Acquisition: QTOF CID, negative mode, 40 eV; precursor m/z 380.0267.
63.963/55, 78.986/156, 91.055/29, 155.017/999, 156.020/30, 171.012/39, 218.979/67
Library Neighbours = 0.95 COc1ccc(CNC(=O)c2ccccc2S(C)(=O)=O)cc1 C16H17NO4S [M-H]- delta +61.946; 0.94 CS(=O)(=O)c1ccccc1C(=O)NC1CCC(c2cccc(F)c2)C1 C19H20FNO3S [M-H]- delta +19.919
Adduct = [M-H]-
Neutral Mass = 381.0341
Candidate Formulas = C16H15NO6S2 (-0.3 ppm), C10H8F4N7O3P (-5.9 ppm), C15H18Cl2FNO3S (-7.5 ppm), C10H15ClF3N3O5S (-8.7 ppm), C8H18Cl2FN7OS2 (-9.3 ppm); 172 CHNOPSFCl formulas within 10 ppm
Formula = C16H15NO6S2
Smiles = CS(=O)(=O)c1ccccc1S(=O)(=O)N1c2ccccc2CC1C(=O)O
